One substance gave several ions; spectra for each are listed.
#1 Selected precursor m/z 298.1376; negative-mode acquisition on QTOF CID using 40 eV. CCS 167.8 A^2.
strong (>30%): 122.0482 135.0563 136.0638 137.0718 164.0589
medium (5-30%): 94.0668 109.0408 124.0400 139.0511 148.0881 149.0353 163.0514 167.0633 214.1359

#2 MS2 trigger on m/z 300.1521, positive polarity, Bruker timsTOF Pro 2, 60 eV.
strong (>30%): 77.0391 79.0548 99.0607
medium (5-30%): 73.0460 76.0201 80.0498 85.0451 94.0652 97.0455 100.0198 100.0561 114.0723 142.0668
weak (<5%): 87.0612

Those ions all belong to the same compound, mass 299.1449 from 298.1376 as [M-H]-, 299.1448 from 300.1521 as [M+H]+.
FORMULA: C14H19F2N3O2
FRAGMENTS: from the [M-H]- precursor, 164.0589 C8H8N2O2-; 137.0718 C7H9N2O-; 136.0638 C7H8N2O-; 135.0563 C7H7N2O-; 122.0482 C6H6N2O-
SMILES: Cc1noc(C2CC2)c1NC(=O)N1CCCC(F)(F)CC1
